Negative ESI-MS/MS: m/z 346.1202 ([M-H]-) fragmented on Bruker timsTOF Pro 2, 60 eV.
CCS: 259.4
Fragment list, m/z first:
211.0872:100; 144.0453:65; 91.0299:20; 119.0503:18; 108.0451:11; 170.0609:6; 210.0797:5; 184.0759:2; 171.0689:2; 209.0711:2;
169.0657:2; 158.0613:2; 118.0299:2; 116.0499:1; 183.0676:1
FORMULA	C20H17N3O3
SMILES	Cc1ccc(C(=O)Nc2cccc(-c3ccc4c(c3)CCO4)n2)c(=O)[nH]1
